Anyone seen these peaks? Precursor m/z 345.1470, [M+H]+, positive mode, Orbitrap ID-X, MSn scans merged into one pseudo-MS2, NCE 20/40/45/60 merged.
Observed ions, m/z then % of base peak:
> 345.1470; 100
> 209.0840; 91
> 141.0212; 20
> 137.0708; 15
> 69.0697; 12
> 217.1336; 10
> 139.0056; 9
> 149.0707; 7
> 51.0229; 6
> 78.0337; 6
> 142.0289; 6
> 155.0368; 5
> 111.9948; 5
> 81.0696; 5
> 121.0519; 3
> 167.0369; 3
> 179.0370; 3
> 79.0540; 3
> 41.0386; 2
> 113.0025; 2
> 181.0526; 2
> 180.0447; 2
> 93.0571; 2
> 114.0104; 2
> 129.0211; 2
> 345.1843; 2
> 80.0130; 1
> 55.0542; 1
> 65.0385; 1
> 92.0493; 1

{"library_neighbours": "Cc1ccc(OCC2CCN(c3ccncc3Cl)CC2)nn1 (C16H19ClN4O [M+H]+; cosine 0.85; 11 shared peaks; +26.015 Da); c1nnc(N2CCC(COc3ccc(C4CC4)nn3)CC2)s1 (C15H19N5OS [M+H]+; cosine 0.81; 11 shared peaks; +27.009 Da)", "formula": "C18H21ClN4O", "smiles": "C1CC(Cn2nc(C3CC3)ccc2=O)CCN1c1ccncc1Cl"}
